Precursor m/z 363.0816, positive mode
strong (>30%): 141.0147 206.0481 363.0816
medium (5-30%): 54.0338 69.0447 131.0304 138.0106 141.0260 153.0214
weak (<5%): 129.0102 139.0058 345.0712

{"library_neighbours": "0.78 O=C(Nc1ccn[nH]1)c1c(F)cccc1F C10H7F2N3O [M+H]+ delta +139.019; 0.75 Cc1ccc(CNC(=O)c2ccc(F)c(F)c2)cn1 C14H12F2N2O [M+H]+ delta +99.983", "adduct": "[M+H]+", "formula": "C17H13ClF2N4O", "fragments": "345.0712 C17H12ClF2N4+, 206.0481 C10H9ClN3+, 141.0147 C7H3F2O+, 54.0338 C3H4N+", "smiles": "O=C(NCCc1nc(-c2ccc(Cl)cc2)n[nH]1)c1cc(F)cc(F)c1", "instrument": "Orbitrap ID-X, MSn scans merged into one pseudo-MS2", "collision_energy": "NCE 15/20/40/60 merged"}
